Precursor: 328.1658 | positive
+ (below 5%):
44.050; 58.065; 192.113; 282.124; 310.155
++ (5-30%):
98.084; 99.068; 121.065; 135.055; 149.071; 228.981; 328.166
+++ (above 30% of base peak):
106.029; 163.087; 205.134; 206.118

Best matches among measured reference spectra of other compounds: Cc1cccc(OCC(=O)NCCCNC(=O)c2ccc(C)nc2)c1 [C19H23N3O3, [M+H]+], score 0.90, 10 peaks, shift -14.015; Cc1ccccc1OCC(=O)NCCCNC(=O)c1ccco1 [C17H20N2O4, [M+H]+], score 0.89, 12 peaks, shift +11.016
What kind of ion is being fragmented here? [M+H]+
Neutral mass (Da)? 327.1583
What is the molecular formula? C18H21N3O3
Which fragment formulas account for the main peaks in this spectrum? 206.118 C12H16NO2+, 205.134 C12H17N2O+, 163.087 C9H11N2O+
Assigned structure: Cc1ccc(OCC(=O)NCCCNC(=O)c2cccnc2)cc1
Instrument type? Orbitrap ID-X
Energy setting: NCE 30%
